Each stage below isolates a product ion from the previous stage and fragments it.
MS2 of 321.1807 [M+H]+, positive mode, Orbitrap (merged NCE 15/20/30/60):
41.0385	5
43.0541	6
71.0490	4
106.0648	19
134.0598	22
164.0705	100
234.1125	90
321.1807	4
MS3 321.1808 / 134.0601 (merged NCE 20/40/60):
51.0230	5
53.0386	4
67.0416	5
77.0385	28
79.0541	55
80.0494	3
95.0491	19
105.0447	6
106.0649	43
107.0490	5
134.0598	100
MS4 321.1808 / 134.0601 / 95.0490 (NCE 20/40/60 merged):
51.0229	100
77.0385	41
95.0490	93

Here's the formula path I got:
C17H25N2O4+, minus C9H17NO3 gives C8H8NO+, minus C2HN gives C6H7O+
{"formula": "C17H24N2O4", "smiles": "CC(C)C(=O)NCC(c1ccc2c(c1)OCO2)N1CCOCC1"}
